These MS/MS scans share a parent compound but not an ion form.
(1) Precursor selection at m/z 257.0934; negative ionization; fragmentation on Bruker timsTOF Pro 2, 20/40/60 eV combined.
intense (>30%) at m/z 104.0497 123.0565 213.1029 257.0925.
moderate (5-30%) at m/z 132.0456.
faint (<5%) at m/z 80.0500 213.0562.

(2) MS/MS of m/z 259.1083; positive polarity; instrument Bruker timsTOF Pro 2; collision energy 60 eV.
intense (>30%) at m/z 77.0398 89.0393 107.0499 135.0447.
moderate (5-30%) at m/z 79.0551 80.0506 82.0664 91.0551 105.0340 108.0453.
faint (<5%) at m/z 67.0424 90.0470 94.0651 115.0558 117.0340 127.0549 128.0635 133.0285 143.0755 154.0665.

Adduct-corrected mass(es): 258.1007 from 257.0934 as [M-H]-, 258.1010 from 259.1083 as [M+H]+.
Q: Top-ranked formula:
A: C14H14N2O3
Q: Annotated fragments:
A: from the [M-H]- precursor, 213.1029 C13H13N2O-; 132.0456 C8H6NO-; 123.0565 C6H7N2O-; 104.0497 C7H6N-; 80.0500 C5H6N-
Q: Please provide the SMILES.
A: Cn1cccc1C(=O)NCc1cccc(C(=O)O)c1
